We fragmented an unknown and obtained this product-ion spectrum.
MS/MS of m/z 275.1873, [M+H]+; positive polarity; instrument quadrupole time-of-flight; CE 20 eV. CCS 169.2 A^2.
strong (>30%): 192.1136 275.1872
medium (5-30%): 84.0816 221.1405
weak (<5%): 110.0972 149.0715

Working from [M+H]+: M = 275.1873 - 1.0073 = 274.1800 Da.
Accurate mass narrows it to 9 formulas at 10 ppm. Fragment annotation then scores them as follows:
C12H23FN4O2 -1.8 ppm, 8%
C15H22N4O +2.4 ppm, 100%
C13H27N2O2P -3.6 ppm, 8%
C15H30S2 +4.1 ppm, 8%
C8H19FN10 +8.0 ppm, 8%
Only C15H22N4O explains m/z 192.1136, assigning it to C10H14N3O+; C15H30S2 does not.
Formula C15H22N4O matches the most product ion signal (+2.4 ppm, 7 rings plus double bonds).
Interpretation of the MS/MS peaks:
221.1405 C11H17N4O+, loss of C4H6
192.1136 C10H14N3O+, loss of C5H9N
149.0715 C8H9N2O+, loss of C7H14N2
84.0816 C5H10N+, loss of C10H13N3O
Our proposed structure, CC(C)c1ncncc1C(=O)NCCN1CC=CCC1, matches the formula C15H22N4O.
